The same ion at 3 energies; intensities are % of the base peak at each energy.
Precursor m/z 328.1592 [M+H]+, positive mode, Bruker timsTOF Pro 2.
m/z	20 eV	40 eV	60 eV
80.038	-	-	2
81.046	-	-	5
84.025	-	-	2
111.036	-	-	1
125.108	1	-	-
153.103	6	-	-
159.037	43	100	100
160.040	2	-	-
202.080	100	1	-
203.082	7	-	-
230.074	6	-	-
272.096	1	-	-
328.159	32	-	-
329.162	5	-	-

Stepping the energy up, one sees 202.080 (C8H10F2N3O+) lose its lead to 159.037 (C6H5F2N2O+).
1. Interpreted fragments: 202.080 C8H10F2N3O+, 159.037 C6H5F2N2O+
2. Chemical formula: C14H19F2N5O2
3. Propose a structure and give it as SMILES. CC(NC(=O)c1cc(C(F)F)n(C)n1)c1nc(C(C)(C)C)no1
